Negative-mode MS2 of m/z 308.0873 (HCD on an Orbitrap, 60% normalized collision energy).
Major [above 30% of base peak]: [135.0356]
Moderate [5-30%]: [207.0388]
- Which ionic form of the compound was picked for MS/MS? [M-H]-
- Theoretical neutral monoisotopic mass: 309.0947
- Formula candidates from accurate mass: C14H16FN3O2S (-0.5 ppm), C22H12FN (-2.6 ppm), C9H11F4N7O (-5.0 ppm); 25 CHNOPSFCl formulas within 5 ppm
- Predicted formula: C14H16FN3O2S
- Elemental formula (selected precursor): C14H15FN3O2S-
- Please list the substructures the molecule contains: amide, methoxy, aniline nitrogen, benzene ring, thiazole, aryl fluoride
- Connectivity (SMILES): COCCNC(=O)Cc1csc(Nc2ccc(F)cc2)n1
